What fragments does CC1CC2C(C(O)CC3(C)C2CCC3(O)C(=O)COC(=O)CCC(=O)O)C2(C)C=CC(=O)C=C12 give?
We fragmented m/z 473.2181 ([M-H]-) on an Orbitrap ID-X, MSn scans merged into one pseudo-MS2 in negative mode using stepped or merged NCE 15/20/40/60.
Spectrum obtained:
125.0603 = 111 = C7H9O2-; 135.0812 = 54 = C9H11O-; 159.0446 = 54 = C10H7O2-; 186.0678 = 53 = C12H10O2-; 193.0655 = 96; 294.1248 = 312 = C19H18O3-; 309.1482 = 277 = C20H21O3-; 343.1899 = 999 = C21H27O4-; 373.2008 = 81 = C22H29O5-
